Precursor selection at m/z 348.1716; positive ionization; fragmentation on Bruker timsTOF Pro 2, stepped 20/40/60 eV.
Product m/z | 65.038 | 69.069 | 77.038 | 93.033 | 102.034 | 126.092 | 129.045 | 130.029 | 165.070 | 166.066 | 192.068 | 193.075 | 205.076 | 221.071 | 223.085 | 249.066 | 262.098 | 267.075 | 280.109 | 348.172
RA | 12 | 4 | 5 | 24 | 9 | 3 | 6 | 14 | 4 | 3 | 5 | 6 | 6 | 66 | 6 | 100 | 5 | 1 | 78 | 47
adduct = [M+H]+
precursor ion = C21H22N3O2+
diagnostic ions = 77.038 = phenyl
formula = C21H21N3O2
rdbe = 13
groups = amide; benzene ring
smiles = CN(C(=O)c1nn(-c2ccccc2)c(=O)c2ccccc12)C1CCCC1
name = N-cyclopentyl-N-methyl-4-oxo-3-phenyl-3,4-dihydrophthalazine-1-carboxamide
